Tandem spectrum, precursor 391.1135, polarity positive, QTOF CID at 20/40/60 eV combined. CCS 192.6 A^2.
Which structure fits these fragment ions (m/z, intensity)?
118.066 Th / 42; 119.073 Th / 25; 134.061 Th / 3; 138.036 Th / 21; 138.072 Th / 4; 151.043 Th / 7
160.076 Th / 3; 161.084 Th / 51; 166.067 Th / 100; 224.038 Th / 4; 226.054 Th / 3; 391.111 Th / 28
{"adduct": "[M+H]+", "neutral_mass": "390.1050", "precursor_ion": "C19H20FN2O4S+", "fragments": "166.067 C9H9FNO+, 138.036 C7H5FNO+, 119.073 C8H9N+", "formula": "C19H19FN2O4S", "rdbe": "11", "groups": "amide; aniline nitrogen; sulfonamide; benzene ring; aryl fluoride", "smiles": "CC(=O)N1CCc2cc(S(=O)(=O)N3CC(C)Oc4cc(F)ccc43)ccc21"}
